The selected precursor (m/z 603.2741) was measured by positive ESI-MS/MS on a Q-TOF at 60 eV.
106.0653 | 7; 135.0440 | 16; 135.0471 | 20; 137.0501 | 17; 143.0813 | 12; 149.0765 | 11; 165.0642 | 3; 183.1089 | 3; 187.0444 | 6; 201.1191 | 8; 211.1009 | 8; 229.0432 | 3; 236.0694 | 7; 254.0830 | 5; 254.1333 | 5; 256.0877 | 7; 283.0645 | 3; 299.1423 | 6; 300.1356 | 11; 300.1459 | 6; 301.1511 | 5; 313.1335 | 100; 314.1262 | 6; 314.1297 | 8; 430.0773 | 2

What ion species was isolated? [2M+Na]+. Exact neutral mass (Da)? 290.1431. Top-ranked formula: C16H19FN2O2. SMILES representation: O=C1CCCC(C(=O)NC2CCCc3cc(F)ccc32)N1.
